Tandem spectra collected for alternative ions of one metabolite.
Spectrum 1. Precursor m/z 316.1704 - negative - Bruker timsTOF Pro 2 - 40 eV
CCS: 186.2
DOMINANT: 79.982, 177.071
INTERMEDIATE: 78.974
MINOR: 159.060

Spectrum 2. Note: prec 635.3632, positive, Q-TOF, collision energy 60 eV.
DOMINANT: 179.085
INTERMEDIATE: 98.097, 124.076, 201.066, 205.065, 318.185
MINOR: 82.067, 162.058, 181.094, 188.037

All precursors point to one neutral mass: 317.1777 from 316.1704 as [M-H]-; 317.1780 from 635.3632 as [2M+H]+.
formula	C14H27N3O3S
fragments	from the [2M+H]+ precursor, 318.185 C14H28N3O3S+; 179.085 C6H15N2O2S+; 124.076 C7H10NO+; 98.097 C6H12N+
smiles	CC1CCC(CNC(=O)N2CCC(CS(N)(=O)=O)CC2)C1
